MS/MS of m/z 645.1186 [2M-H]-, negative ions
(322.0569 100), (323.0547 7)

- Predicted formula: C15H14FNO4S
- Which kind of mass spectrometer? Bruker timsTOF Pro 2
- CE: 20 eV
- CCS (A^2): 230.2
